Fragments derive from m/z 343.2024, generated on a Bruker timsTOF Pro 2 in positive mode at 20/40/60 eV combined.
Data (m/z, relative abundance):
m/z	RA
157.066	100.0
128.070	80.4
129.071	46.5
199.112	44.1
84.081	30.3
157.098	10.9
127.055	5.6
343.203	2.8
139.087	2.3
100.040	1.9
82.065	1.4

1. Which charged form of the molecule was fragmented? [M+H]+
2. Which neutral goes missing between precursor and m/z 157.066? C9H18N2O2
3. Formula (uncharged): C20H26N2O3
4. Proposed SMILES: CC(C)Oc1ccc2ccccc2c1CNC(=O)N1CCC(C)(O)C1
5. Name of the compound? 3-hydroxy-3-methyl-N-{[2-(propan-2-yloxy)naphthalen-1-yl]methyl}pyrrolidine-1-carboxamide
